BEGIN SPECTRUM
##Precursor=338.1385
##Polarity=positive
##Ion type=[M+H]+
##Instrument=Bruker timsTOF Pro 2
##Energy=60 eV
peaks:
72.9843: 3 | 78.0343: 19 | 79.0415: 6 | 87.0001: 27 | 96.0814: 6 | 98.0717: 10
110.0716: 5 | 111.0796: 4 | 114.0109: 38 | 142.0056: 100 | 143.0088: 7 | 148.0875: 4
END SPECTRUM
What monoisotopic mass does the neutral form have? 337.1306
Which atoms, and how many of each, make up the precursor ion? C15H21ClN5O2+
Which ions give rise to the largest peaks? 142.0056 C6H5ClNO+; 114.0109 C5H5ClN+; 78.0343 C5H4N+
Which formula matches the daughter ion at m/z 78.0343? C5H4N+
Loss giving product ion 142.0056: C9H16N4O
Formula: C15H20ClN5O2
Hydrogen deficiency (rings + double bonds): 8
What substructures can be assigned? amide; alcohol; piperidine; aryl chloride
Candidate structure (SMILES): Cn1cc(Cl)cc1C(=O)N1CCCC(O)(Cc2nncn2C)C1
Can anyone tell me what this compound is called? 1-(4-chloro-1-methyl-1H-pyrrole-2-carbonyl)-3-[(4-methyl-4H-1,2,4-triazol-3-yl)methyl]piperidin-3-ol
